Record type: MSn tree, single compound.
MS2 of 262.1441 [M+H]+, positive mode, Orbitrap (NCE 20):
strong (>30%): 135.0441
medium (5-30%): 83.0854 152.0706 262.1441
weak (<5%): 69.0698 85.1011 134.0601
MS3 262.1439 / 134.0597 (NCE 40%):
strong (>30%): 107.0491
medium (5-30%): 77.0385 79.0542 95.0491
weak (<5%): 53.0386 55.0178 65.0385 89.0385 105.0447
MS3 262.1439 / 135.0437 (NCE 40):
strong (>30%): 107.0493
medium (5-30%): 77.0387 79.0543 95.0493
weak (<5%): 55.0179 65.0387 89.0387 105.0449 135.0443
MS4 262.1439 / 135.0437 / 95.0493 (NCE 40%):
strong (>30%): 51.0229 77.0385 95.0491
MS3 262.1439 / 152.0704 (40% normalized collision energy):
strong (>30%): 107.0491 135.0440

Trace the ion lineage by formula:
C15H20NO3+, minus C7H12O2 gives C8H8NO+
C15H20NO3+, minus C7H13NO gives C8H7O2+, minus C2O gives C6H7O+
C15H20NO3+, minus C7H10O gives C8H10NO2+
formula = C15H19NO3
smiles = O=C(CCC1CCC1)NCc1ccc(C(=O)O)cc1
